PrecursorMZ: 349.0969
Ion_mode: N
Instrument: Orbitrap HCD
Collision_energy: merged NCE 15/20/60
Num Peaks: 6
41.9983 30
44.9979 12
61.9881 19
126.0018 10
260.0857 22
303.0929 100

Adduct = [M+HCOO]-
Neutral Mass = 304.0994
Candidate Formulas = C12H18FN2O4P (-0.4 ppm), C13H18ClFN2O3 (-1.0 ppm), C11H14F2N4O4 (+1.3 ppm), C14H16N4O2S (-2.3 ppm); 24 CHNOPSFCl formulas within 5 ppm
Formula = C14H16N4O2S
Diagnostic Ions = 41.9983 = cyanate
Groups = amide, piperidine, thiophene, imidazole
Smiles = NC(=O)c1ccc(C(=O)N2CCC(c3ncc[nH]3)CC2)s1
